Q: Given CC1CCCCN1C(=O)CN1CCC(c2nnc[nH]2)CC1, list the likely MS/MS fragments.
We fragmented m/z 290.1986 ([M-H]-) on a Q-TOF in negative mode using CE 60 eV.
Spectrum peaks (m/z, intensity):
mz = np.array([68.025,94.041,108.057,120.056,121.063,134.071,135.041,163.097,163.103,163.112])
y = np.array([7,100,20,7,4,4,5,4,13,9])
